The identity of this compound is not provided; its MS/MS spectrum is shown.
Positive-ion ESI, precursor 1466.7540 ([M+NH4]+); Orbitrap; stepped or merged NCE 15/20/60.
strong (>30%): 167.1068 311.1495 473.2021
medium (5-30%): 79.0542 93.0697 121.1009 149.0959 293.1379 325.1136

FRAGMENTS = 167.1068 C10H15O2+; 149.0959 C10H13O+; 121.1009 C9H13+
FORMULA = C70H112O31
SMILES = C=CC(C)(O)CCC=C(C)C(=O)OCC1OC(OC2CCC3(C)C(CCC4(C)C3CC=C3C5CC(C)(C)C(O)CC5(C(=O)O)CCC34C)C2(C)C)C(O)C(OC2OC(CO)C(O)C(OC3OC(CO)C(O)C(OC4OC(COC5OC(CO)C(O)C(O)C5O)C(O)C(O)C4O)C3O)C2O)C1O
